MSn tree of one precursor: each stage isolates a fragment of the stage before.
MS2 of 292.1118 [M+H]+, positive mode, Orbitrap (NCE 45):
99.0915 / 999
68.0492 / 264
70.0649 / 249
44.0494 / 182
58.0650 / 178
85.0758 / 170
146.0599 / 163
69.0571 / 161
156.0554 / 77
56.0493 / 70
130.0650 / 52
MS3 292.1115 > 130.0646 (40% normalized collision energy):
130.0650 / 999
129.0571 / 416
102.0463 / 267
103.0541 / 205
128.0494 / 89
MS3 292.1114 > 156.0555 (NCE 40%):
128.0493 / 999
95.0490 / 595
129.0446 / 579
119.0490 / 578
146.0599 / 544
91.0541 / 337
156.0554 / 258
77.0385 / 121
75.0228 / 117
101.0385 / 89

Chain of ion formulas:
C14H18N3O2S+ -(C5H10N2O2S)-> C9H8N+
formula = C14H17N3O2S
class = Isoquinolines and derivatives
name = Fasudil
smiles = O=S(=O)(c1cccc2cnccc12)N1CCCNCC1
